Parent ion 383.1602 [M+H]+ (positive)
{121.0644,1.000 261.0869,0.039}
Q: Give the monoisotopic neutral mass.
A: 382.1529
Q: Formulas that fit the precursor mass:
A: C21H22N2O5 (+0.1 ppm), C20H28FO2PS (-0.6 ppm), C17H29F2O3PS (-3.6 ppm), C11H24Cl2N10O (+4.6 ppm); 55 CHNOPSFCl formulas within 5 ppm
Q: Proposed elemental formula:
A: C21H22N2O5
Q: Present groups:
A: amide, methoxy, benzene ring
Q: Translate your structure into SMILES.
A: COc1ccccc1CN(CC1CCCO1)C(=O)c1cccc2[nH]c(=O)oc12
Q: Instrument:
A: Orbitrap ID-X
Q: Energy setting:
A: 15% (normalized)
